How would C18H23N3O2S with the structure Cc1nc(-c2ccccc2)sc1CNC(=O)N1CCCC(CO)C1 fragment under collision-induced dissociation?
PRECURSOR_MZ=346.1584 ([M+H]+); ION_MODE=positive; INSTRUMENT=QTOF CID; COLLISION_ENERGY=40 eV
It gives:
abundant [above 30% of base peak] at m/z 231.059 [C12H11N2OS+].
less abundant [5-30%] at m/z 176.054 [C10H10NS+], 188.054 [C11H10NS+], 189.061 [C11H11NS+].
Collision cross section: 186.8
